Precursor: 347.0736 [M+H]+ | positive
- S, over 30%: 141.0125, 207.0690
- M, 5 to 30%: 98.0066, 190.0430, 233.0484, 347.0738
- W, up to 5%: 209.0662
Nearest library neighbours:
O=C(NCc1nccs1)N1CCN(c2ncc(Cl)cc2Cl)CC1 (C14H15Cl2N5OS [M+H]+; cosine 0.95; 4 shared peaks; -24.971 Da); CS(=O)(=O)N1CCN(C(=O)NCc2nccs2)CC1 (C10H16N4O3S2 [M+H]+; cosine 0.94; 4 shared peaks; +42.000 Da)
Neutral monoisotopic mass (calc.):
346.0655
Possible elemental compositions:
C16H21Cl2O2P (+2.0 ppm), C16H15ClN4OS (+2.4 ppm), C15H16F2O5S (-6.7 ppm), C17H14O8 (-7.4 ppm); 118 CHNOPSFCl formulas within 10 ppm
What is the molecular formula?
C16H15ClN4OS
Key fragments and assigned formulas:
207.0690 C11H12ClN2+; 141.0125 C5H5N2OS+; 98.0066 C4H4NS+
Which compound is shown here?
9-chloro-N-[(1,3-thiazol-4-yl)methyl]-1H,2H,3H,4H-pyrazino[1,2-a]indole-2-carboxamide
SMILES:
O=C(NCc1cscn1)N1CCn2c(cc3c(Cl)cccc32)C1
Instrument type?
Bruker timsTOF Pro 2
Which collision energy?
20 eV
Collision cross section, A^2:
179.8
